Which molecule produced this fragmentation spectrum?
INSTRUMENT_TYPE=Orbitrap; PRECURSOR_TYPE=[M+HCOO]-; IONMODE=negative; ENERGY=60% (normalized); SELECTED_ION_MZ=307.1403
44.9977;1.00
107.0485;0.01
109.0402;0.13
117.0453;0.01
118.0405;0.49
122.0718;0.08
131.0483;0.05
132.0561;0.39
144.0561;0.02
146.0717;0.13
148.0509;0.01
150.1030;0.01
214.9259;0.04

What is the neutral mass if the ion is [M+HCOO]-? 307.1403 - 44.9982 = 262.1421 Da.
Searched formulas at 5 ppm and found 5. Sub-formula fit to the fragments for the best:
C8H19ClN8 -0.1 ppm, 52%
C13H26OS2 -1.6 ppm, 42%
C8H18F4N4O +1.6 ppm, 44%
C12H22O6 +1.7 ppm, 42%
C13H18N4O2 -3.4 ppm, 98%
Since C13H18N4O2 explains more fragment intensity than any rival, it was chosen (-3.4 ppm, RDBE 7).
Reading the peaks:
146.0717 C8H8N3-, loss of C6H11NO4
132.0561 C7H6N3-, loss of C7H13NO4
131.0483 C7H5N3-, loss of C7H14NO4
122.0718 C6H8N3-, loss of C8H11NO4
118.0405 C6H4N3-, loss of C8H15NO4
These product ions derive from C1COCCN1c1ncccc1NC(=O)NC1CC1, molecular formula C13H18N4O2.
